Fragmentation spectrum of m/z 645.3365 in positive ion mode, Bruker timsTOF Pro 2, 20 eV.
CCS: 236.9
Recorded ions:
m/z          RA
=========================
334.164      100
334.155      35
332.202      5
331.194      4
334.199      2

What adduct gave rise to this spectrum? [2M+Na]+. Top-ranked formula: C16H25NO5. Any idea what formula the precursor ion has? C32H50N2NaO10+. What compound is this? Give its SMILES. C1(C2OCCC2C(=O)O)CCN(C(=O)C2CC2OCC)CC1. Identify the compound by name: (2S)-2-[1-(2-ethoxycyclopropanecarbonyl)piperidin-4-yl]oxolane-3-carboxylic acid.
